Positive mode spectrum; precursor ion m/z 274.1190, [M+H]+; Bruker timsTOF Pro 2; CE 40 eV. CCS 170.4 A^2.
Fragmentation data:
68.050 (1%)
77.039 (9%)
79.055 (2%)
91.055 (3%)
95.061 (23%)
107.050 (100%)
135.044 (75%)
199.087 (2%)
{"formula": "C14H15N3O3", "smiles": "Cc1cnn(CC(=O)NCc2ccc(C(=O)O)cc2)c1", "name": "4-{[2-(4-methyl-1H-pyrazol-1-yl)acetamido]methyl}benzoic acid"}
